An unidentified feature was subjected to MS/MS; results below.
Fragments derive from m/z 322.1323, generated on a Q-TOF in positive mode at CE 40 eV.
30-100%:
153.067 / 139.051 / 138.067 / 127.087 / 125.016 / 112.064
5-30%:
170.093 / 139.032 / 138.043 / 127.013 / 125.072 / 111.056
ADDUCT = [M+H]+
FORMULA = C16H20ClN3O2
SMILES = COc1c(C(=O)NC(C)Cc2ccccc2Cl)c(C)nn1C
